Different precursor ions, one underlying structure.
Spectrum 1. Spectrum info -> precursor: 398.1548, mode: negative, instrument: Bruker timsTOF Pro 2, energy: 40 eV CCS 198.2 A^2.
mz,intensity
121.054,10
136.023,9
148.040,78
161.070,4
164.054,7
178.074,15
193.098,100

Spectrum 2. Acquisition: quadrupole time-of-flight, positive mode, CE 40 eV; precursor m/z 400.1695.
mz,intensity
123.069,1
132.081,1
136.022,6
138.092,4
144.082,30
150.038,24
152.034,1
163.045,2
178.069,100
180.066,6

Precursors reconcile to 399.1621 from 398.1548 as [M-H]-; 399.1622 from 400.1695 as [M+H]+.
Candidate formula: C21H25N3O3S. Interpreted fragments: from the [M+H]+ precursor, 178.069 C10H12NS+, 150.038 C8H8NS+, 144.082 C10H10N+, 138.092 C8H12NO+, 136.022 C7H6NS+. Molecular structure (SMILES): COc1ccc(C)cc1NC(=O)CNC(=O)CN1CCCSc2ccccc21. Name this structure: N-{[(2-methoxy-5-methylphenyl)carbamoyl]methyl}-2-(2,3,4,5-tetrahydro-1,5-benzothiazepin-5-yl)acetamide.
